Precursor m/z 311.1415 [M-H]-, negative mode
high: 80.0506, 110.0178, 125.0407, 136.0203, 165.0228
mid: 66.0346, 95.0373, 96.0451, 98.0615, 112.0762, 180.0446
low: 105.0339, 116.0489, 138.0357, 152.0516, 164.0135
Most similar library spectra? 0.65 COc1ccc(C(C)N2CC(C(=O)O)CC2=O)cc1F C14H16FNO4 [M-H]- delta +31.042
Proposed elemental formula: C15H21FN2O4
Precursor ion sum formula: C15H20FN2O4-
Which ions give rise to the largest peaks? 165.0228 C8H4FNO2-; 136.0203 C7H3FNO-; 125.0407 C7H6FO-; 110.0178 C6H3FO-; 80.0506 C5H6N-
RDBE: 6
Suggested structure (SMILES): COc1ccc(CNC(=O)N2CC(OC)CC2CO)cc1F
Instrument: Bruker timsTOF Pro 2
CE: 40 eV
Collision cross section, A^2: 177.0
